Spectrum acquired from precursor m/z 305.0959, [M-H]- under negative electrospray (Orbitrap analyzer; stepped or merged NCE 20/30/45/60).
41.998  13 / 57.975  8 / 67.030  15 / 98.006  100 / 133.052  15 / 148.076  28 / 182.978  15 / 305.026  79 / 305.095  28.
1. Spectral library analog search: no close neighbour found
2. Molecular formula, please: C15H18N2O3S
3. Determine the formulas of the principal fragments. 148.076 C9H10NO-; 98.006 C4H4NS-; 67.030 C3H3N2-; 41.998 CNO-
4. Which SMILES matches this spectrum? COc1cccc(C(CNC(=O)Nc2cccs2)OC)c1
